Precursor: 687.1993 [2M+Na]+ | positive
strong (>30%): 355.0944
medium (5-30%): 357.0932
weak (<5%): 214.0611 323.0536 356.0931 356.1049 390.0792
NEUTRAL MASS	332.1040
FORMULA	C16H17ClN4O2
SMILES	CCN(CC(=O)Nc1cc(Cl)ccc1C)C(=O)c1cnccn1
INSTRUMENT	Bruker timsTOF Pro 2
COLLISION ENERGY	40 eV
CCS	244.5
